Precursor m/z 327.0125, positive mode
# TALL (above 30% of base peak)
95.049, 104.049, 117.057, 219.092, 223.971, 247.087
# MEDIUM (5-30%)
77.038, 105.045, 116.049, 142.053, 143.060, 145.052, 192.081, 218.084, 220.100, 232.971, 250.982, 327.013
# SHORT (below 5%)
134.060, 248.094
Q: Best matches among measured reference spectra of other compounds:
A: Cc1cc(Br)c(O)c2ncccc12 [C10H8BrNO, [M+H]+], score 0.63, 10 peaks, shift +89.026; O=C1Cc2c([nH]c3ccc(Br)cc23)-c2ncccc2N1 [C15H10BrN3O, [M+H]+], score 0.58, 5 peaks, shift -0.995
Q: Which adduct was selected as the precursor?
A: [M+H]+
Q: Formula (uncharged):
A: C16H11BrN2O
Q: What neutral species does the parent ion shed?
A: BrH (hydrogen bromide) to 247.087
Q: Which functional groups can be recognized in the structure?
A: benzene ring, pyridine, aryl bromide
Q: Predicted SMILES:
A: O=c1c(Br)cc(-c2ccccn2)cn1-c1ccccc1
Q: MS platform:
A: Orbitrap ID-X
Q: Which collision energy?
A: NCE 60
